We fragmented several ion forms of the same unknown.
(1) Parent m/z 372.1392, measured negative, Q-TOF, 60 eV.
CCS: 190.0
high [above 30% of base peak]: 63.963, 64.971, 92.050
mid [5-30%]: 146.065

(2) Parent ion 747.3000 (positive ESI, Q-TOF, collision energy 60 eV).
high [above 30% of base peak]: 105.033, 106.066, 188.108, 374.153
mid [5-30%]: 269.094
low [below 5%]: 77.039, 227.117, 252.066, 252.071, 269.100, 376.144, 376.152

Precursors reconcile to 373.1465 from 372.1392 as [M-H]-; 373.1464 from 747.3000 as [2M+H]+.
What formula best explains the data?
C19H23N3O3S
Which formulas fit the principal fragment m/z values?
from the [M-H]- precursor, 146.065 C6H12NOS-, 92.050 C6H6N-, 64.971 HO2S-, 63.963 O2S-
What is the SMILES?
Cc1ccc(CNS(=O)(=O)C2CCCN(C(=O)c3ccccc3)C2)cn1
